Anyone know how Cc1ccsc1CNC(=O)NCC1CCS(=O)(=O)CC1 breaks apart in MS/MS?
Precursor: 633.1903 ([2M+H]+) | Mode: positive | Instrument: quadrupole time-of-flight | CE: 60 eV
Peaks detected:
77.0393:2 81.0698:2[C6H9+] 111.0268:100[C6H7S+] 113.0223:2 147.0482:26[C6H11O2S+] 164.0741:5[C6H14NO2S+] 190.0538:35[C7H12NO3S+] 219.0795:3[C8H15N2O3S+]
Ion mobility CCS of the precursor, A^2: 237.8
